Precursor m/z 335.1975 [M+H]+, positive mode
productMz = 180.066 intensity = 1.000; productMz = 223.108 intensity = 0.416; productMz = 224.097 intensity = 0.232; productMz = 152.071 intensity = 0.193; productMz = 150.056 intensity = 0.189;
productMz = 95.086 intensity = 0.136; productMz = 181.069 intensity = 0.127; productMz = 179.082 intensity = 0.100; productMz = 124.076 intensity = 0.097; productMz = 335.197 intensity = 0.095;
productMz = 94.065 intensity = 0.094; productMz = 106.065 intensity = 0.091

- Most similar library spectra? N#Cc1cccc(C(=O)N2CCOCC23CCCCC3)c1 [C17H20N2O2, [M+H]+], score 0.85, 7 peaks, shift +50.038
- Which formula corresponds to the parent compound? C18H26N2O4
- Annotate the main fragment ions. 223.108 C11H15N2O3+; 180.066 C9H10NO3+; 152.071 C8H10NO2+; 150.056 C8H8NO2+; 95.086 C7H11+
- What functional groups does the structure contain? amide
- SMILES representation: O=C(c1coc(C2CCOCC2)n1)N1CCOCC(C2CCC2)C1
- Which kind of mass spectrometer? Bruker timsTOF Pro 2
- Which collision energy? 40 eV
- Collision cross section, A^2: 184.8
